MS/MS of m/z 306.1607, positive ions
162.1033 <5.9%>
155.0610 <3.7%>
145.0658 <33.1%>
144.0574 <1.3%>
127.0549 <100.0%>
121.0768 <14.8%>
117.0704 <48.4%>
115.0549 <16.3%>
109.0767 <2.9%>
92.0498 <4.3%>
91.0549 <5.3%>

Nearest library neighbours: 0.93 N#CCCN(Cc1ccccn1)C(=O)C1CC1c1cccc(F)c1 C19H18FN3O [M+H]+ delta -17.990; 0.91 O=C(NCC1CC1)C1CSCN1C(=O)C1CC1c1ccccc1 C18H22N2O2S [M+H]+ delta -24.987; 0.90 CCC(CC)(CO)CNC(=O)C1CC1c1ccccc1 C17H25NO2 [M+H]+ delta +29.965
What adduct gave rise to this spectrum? [M+H]+
Formulas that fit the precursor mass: C19H19N3O (+2.0 ppm), C8H21F2N5O5 (+7.7 ppm), C16H23N3OS (-9.0 ppm); 23 CHNOPSFCl formulas within 10 ppm
Which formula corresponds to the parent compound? C19H19N3O
Annotate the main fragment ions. 162.1033 C9H12N3+, 145.0658 C10H9O+, 127.0549 C10H7+, 121.0768 C7H9N2+, 117.0704 C9H9+, 115.0549 C9H7+, 92.0498 C6H6N+, 91.0549 C7H7+
Please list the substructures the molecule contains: amide, nitrile, benzene ring, pyridine
Best-matching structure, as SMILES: N#CCCN(Cc1ccccn1)C(=O)C1CC1c1ccccc1
Which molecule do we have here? N-(2-cyanoethyl)-2-phenyl-N-[(pyridin-2-yl)methyl]cyclopropane-1-carboxamide
Instrument: Bruker timsTOF Pro 2
CE: 40 eV
Collision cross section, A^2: 172.3
